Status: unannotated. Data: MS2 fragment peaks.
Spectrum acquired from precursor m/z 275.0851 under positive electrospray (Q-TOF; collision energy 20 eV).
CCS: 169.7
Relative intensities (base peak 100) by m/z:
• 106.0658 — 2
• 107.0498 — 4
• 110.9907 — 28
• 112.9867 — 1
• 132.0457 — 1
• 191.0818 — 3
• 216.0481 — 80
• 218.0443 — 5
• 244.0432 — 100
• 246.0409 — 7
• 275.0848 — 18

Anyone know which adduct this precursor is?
[M+H]+
So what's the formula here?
C14H14N2O2S
Resolved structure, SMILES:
CNC(=O)Cc1ccc(NC(=O)c2cccs2)cc1
